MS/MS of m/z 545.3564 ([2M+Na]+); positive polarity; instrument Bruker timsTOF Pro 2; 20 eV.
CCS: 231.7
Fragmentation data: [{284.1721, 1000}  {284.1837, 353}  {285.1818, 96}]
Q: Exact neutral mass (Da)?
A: 261.1841
Q: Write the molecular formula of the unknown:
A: C15H23N3O
Q: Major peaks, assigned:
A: 284.1721 C15H23N3NaO+
Q: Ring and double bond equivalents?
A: 6
